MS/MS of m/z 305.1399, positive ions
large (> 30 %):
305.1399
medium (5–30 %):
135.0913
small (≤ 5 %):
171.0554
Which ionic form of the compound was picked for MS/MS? [M+H]+. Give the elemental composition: C18H16N4O. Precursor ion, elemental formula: C18H17N4O+. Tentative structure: O=C(Nc1cccc2ncccc12)c1ncnc2c1CCCC2. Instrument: Orbitrap ID-X. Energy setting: 20% (normalized).
